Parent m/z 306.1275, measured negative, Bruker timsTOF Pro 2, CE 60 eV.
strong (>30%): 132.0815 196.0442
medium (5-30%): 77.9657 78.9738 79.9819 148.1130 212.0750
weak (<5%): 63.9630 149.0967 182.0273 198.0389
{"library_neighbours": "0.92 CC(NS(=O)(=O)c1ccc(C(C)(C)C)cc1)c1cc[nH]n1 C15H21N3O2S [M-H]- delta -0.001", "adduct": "[M-H]-", "formula": "C15H21N3O2S", "fragments": "212.0750 C10H14NO2S-; 196.0442 C9H10NO2S-; 79.9819 H2NO2S-; 78.9738 HNO2S-; 77.9657 NO2S-", "smiles": "CC(NS(=O)(=O)c1ccc(C(C)(C)C)cc1)c1ncc[nH]1", "name": "4-tert-butyl-N-[(1R)-1-(1H-imidazol-2-yl)ethyl]benzene-1-sulfonamide"}
